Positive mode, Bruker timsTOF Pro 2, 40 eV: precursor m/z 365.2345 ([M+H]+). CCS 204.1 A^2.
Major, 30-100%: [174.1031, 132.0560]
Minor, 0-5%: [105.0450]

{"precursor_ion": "C22H29N4O+", "formula": "C22H28N4O", "smiles": "Cc1ccc(OC2CCN(Cc3cnc4c(cnn4C(C)C)c3)CC2)cc1", "name": "4-(4-methylphenoxy)-1-{[1-(propan-2-yl)-1H-pyrazolo[3,4-b]pyridin-5-yl]methyl}piperidine"}
